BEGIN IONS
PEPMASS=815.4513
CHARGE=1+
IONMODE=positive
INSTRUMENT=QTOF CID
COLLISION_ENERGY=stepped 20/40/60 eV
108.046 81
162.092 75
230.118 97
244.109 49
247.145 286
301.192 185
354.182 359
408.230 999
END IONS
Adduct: [2M+H]+
Formula: C24H29N3O3
Name: 3-cyclohexaneamido-N-{[6-(cyclopropylmethoxy)pyridin-3-yl]methyl}benzamide
Smiles: O=C(NCc1ccc(OCC2CC2)nc1)c1cccc(NC(=O)C2CCCCC2)c1
